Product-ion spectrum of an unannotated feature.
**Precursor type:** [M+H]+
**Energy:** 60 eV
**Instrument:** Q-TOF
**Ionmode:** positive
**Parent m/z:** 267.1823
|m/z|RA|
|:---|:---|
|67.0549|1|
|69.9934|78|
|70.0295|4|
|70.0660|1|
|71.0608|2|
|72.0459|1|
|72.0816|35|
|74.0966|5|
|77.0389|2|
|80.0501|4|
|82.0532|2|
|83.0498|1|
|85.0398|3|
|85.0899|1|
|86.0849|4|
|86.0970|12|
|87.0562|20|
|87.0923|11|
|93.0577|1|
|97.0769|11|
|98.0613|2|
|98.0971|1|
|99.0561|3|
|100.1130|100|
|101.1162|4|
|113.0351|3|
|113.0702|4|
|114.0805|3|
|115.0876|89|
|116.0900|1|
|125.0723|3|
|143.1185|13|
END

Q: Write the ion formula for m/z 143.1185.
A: C7H15N2O+
Q: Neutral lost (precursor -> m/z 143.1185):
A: C6H8N2O
Q: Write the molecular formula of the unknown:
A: C13H22N4O2
Q: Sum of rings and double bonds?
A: 5
Q: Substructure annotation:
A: amide, tertiary amine
Q: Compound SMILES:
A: C1(C)(c2nnc(C(=O)NCCN(CC)CC)o2)CC1
Q: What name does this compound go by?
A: N-[2-(diethylamino)ethyl]-5-(1-methylcyclopropyl)-1,3,4-oxadiazole-2-carboxamide
